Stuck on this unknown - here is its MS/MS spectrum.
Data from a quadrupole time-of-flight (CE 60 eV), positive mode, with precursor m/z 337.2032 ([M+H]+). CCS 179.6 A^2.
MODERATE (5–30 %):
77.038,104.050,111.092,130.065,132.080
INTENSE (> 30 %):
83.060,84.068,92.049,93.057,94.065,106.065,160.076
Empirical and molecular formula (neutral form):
C20H24N4O
Structure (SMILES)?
c1cccc(N2CCC(N3CCN(Cc4cccnc4)CC3)C2=O)c1
